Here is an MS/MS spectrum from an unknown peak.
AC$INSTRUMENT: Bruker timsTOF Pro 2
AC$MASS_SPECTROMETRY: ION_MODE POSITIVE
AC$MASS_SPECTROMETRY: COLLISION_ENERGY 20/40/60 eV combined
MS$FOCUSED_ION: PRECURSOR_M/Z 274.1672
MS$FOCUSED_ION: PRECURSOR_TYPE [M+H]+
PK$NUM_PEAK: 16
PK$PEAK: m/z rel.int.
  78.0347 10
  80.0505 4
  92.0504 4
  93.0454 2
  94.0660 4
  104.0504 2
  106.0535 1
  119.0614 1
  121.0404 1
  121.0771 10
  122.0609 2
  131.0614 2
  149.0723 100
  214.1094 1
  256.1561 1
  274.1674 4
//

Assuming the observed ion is [M+H]+, M is 274.1672 - 1.0073 = 273.1599 Da.
Got 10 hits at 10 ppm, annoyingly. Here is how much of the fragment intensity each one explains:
C11H20FN5O2 -0.7 ppm, 100%
C12H24N3O2P -2.5 ppm, 98%
C13H24ClN3O -3.2 ppm, 86%
C14H19N5O +3.5 ppm, 100%
Candidate C14H19N5O preferred (+3.5 ppm, RDBE 8); candidates such as C11H20FN5O2 achieve the same coverage only with more heteroatom kinds.
So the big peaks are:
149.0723 C8H9N2O+, loss of C6H11N3
121.0771 C7H9N2+, loss of C7H11N3O
94.0660 C6H8N+, loss of C8H12N4O
92.0504 C6H6N+, loss of C8H14N4O
80.0505 C5H6N+, loss of C9H14N4O
78.0347 C5H4N+, loss of C9H16N4O
The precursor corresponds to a C14H19N5O species with structure CN(C)c1ncccc1C(=O)Nc1cnn(C(C)C)c1.
